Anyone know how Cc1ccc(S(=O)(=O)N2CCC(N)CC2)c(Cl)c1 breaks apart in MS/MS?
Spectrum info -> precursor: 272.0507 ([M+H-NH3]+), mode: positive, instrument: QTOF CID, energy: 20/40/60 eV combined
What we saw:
big peaks:
188.978 [C7H6ClO2S+]	125.016 [C7H6Cl+]	218.004 [C8H9ClNO2S+]	272.052 [C12H15ClNO2S+]
mid-size peaks:
141.011	90.046 [C7H6+]	107.048	89.040 [C7H5+]
Ion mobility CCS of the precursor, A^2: 151.1
